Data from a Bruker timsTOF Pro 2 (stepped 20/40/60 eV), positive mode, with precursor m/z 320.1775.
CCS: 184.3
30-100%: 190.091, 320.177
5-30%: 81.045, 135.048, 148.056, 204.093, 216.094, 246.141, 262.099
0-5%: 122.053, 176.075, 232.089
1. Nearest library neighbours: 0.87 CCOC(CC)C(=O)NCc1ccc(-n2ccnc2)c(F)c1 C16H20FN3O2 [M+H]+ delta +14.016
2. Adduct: [M+H]+
3. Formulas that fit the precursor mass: C17H22FN3O2 (+1.9 ppm), C12H23ClFN7 (+4.6 ppm), C12H25N5O3S (+7.6 ppm), C14H26FN3O2S (-8.6 ppm); 21 CHNOPSFCl formulas within 10 ppm
4. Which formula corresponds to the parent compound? C17H22FN3O2
5. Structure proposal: CCOC(CC)C(=O)NCc1ccc(-n2ccnc2C)c(F)c1
6. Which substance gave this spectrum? 2-ethoxy-N-{[3-fluoro-4-(2-methyl-1H-imidazol-1-yl)phenyl]methyl}butanamide
